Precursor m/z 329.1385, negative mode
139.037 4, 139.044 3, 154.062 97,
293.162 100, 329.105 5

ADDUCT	[M+Cl]-
NEUTRAL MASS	294.1692
CANDIDATE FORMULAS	C14H22N4O3 (-0.3 ppm), C14H30O2S2 (+1.3 ppm), C8H23N8O2P (+3.2 ppm), C11H23FN4O4 (-4.2 ppm), C13H27ClN2O3 (-6.5 ppm); 15 CHNOPSFCl formulas within 10 ppm
FORMULA	C14H22N4O3
RDBE	6
NAME	methyl 1-methyl-5-[({[1-(propan-2-yl)cyclopropyl]methyl}carbamoyl)amino]-1H-pyrazole-3-carboxylate
SMILES	COC(=O)c1cc(NC(=O)NCC2(C(C)C)CC2)n(C)n1
INSTRUMENT	Bruker timsTOF Pro 2
COLLISION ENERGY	20/40/60 eV combined
CCS	185.5
